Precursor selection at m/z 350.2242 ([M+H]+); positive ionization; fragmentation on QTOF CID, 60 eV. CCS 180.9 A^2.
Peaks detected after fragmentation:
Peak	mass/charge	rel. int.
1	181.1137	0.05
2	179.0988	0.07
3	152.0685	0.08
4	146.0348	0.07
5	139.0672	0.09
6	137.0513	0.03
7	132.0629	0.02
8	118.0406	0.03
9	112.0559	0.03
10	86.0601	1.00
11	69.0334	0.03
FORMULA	C19H28FN3O2
SMILES	C1CCN(c2cccc(F)c2NC(=O)CCCNC(=O)C(C)(C)C)C1
NAME	4-(2,2-dimethylpropanamido)-N-[2-fluoro-6-(pyrrolidin-1-yl)phenyl]butanamide
